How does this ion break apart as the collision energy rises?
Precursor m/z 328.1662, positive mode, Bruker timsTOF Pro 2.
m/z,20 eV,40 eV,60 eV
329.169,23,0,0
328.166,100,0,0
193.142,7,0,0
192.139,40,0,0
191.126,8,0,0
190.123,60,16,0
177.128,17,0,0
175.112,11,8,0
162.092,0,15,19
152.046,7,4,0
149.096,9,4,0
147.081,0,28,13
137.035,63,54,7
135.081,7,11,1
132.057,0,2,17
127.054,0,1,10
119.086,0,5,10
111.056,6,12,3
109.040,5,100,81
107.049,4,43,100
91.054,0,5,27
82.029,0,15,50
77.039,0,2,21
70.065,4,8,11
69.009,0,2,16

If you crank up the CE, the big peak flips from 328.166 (C18H22N3O3+) to 107.049 (C7H7O+).
{"adduct": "[M+H]+", "fragments": "192.139 C12H18NO+; 190.123 C12H16NO+; 177.128 C12H17O+; 175.112 C12H15O+; 162.092 C10H12NO+; 147.081 C10H11O+; 137.035 C6H5N2O2+; 135.081 C9H11O+", "formula": "C18H21N3O3", "smiles": "CCOc1ccc(C2CCCN2C(=O)Cn2cccnc2=O)cc1"}
